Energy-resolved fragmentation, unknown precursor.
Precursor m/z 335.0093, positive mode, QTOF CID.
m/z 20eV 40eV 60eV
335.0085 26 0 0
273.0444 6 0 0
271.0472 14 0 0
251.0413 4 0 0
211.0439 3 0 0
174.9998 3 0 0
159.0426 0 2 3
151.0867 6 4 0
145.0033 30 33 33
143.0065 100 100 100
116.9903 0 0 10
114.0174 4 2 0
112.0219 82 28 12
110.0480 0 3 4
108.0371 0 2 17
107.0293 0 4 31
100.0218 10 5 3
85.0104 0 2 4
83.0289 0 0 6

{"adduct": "[M+H]+", "fragments": "143.0065 C7H5ClF+; 112.0219 C5H6NS+; 108.0371 C7H5F+; 107.0293 C7H4F+; 100.0218 C4H6NS+", "formula": "C12H12ClFN2O2S2", "smiles": "Cc1cnc(CNS(=O)(=O)Cc2ccc(F)c(Cl)c2)s1", "name": "1-(3-chloro-4-fluorophenyl)-N-[(5-methyl-1,3-thiazol-2-yl)methyl]methanesulfonamide"}
